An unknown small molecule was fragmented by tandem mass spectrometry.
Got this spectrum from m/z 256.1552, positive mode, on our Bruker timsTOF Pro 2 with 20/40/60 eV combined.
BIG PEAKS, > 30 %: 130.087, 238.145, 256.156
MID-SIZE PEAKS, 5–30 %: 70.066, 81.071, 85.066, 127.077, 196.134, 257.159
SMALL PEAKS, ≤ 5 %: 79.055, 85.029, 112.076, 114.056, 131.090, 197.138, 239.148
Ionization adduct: [M+H]+
Anyone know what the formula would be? C13H21NO4
Detected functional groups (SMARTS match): carboxylic acid; amide; pyrrolidine
Give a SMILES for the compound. O=C(O)CC1CCCN1C(=O)CC1CCCCO1
Known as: 2-{1-[2-(oxan-2-yl)acetyl]pyrrolidin-2-yl}acetic acid
